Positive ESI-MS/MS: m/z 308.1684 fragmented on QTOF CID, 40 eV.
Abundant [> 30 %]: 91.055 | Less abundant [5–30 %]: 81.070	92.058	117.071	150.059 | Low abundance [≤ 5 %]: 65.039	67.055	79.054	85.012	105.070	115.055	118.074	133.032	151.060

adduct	[M+H]+
formula	C17H25NO2S
groups	secondary amine, benzene ring
smiles	C1CCC(CNC(CC2CCC2)c2ccccc2)S1(=O)=O
